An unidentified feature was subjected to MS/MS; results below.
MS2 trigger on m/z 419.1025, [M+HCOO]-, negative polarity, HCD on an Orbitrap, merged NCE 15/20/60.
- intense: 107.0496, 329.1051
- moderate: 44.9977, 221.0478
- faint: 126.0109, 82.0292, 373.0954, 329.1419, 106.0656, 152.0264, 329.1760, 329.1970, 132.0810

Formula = C19H19ClN2O4
Smiles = Cc1ccccc1OCC(=O)NCC1CN(c2cccc(Cl)c2)C(=O)O1
